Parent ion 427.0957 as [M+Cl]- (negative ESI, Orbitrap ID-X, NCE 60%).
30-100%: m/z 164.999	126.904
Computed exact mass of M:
392.1267
Molecular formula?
C16H20N6O4S
Precursor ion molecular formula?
C16H20ClN6O4S-
